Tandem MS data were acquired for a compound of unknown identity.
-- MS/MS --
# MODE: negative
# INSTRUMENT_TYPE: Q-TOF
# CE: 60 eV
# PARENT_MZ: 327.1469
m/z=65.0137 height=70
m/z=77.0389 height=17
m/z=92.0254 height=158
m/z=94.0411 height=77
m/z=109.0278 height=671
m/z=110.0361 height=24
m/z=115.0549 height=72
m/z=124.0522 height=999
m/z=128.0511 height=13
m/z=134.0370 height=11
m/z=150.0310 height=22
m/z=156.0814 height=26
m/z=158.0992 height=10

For [M-H]- the neutral molecule weighs 327.1469 + 1.0073 = 328.1542.
Of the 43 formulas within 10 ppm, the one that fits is C17H20N4O3 (+1.9 ppm, RDBE 10).
Candidate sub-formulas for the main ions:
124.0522 C5H6N3O-, loss of C12H13NO2
115.0549 C9H7-, loss of C8H12N4O3
109.0278 C6H5O2-, loss of C11H14N4O
94.0411 C4H4N3-, loss of C13H15NO3
92.0254 C4H2N3-, loss of C13H17NO3
65.0137 C3HN2-, loss of C14H18N2O3
Substructures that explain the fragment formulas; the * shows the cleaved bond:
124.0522 *Nc1ccnc(OC)n1
115.0549 *C1CCc2ccccc21
94.0411 *Nc1ccnc(*)n1
92.0254 *Nc1ccnc(*)n1
The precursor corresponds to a C17H20N4O3 species with structure COc1nccc(NC(=O)N(CCO)C2CCc3ccccc32)n1.
Positional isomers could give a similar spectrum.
